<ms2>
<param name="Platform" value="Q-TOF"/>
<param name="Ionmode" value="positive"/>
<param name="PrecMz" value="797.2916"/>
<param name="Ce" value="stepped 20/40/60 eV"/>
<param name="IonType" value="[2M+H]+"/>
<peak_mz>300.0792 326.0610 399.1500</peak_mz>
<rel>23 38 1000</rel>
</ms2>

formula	C20H22N4O3S
